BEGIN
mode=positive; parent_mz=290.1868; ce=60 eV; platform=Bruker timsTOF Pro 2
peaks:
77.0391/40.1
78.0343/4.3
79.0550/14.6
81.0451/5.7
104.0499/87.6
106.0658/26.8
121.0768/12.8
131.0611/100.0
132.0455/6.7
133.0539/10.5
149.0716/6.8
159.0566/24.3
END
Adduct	[M+H]+
Candidate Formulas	C9H23N9S (-0.7 ppm), C16H23N3O2 (+1.7 ppm), C11H24ClN7 (+4.7 ppm); 9 CHNOPSFCl formulas within 10 ppm
Formula	C16H23N3O2
Fragments	159.0566 C9H7N2O+, 131.0611 C8H7N2+, 106.0658 C7H8N+, 79.0550 C6H7+
Smiles	Cc1c(C(=O)NC(CO)CC(C)(C)C)ccc2cncn12
Name	N-(1-hydroxy-4,4-dimethylpentan-2-yl)-5-methylimidazo[1,5-a]pyridine-6-carboxamide
